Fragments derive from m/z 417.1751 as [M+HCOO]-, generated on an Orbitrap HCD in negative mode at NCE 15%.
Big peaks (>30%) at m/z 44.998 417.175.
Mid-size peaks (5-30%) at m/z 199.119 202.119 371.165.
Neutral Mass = 372.1773
Formula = C17H23F3N4O2
Rdbe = 7
Smiles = NC(=O)NCC1CCCN(C(=O)NCCc2ccccc2C(F)(F)F)C1
